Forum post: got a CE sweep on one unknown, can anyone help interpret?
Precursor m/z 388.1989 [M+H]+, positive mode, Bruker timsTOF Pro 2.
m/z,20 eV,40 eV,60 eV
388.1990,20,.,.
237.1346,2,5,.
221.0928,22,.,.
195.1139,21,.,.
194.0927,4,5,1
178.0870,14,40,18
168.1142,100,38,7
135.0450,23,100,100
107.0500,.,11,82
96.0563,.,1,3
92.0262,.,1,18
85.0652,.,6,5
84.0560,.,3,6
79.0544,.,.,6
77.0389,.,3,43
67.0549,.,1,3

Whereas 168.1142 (C8H14N3O+) is the most intense fragment under gentle conditions, 135.0450 (C8H7O2+) prevails under harsh ones.
Question: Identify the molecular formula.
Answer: C19H25N5O4
Question: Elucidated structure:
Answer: COc1cccc(C(=O)NCCNC(=O)Nc2cnn(CC3CCCO3)c2)c1
